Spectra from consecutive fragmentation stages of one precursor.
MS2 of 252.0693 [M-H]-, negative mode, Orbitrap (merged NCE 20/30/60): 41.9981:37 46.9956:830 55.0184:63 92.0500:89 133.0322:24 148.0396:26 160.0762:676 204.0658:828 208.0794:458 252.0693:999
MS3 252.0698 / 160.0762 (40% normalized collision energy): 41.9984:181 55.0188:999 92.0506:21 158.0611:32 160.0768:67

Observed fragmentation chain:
C12H14NO3S-, minus C2H4O2S gives C10H10NO-
What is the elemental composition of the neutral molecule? C12H15NO3S
Suggested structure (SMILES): CSCC(C)C(=O)Nc1ccc(C(=O)O)cc1
